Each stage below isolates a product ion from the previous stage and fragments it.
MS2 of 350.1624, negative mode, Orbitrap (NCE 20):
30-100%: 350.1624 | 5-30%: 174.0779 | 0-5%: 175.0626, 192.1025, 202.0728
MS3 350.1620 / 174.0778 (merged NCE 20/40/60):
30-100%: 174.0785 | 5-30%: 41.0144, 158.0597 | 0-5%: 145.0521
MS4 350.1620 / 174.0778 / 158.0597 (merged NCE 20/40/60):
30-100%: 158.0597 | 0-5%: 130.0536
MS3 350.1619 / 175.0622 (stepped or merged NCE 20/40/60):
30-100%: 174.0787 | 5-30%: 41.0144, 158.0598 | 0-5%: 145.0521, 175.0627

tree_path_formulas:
C19H20N5O2-, minus C11H12O2 gives C8H8N5-, minus H2N gives C8H6N4-
C19H20N5O2-, minus C11H13NO gives C8H7N4O-
Adduct: [M-H]-
Formula: C19H21N5O2
Smiles: CC(O)(CCc1ccccc1)C(=O)NCc1nc(-c2ccccn2)n[nH]1
